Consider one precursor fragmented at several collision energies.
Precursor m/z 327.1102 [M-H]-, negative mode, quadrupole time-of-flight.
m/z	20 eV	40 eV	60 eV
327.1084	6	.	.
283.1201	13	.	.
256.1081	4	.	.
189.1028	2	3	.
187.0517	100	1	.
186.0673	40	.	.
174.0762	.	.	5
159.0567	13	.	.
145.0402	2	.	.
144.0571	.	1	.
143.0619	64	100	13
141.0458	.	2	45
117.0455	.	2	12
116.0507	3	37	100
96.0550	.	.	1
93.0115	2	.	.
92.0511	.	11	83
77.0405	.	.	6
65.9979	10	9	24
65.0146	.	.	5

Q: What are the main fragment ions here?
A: 283.1201 C15H15N4O2-; 187.0517 C10H7N2O2-; 186.0673 C10H8N3O-; 159.0567 C9H7N2O-; 143.0619 C9H7N2-; 141.0458 C9H5N2-
Q: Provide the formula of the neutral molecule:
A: C16H16N4O4
Q: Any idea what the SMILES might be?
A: O=C(NC1CC(=O)N(C)C1)c1cc(C(=O)O)nn1-c1ccccc1
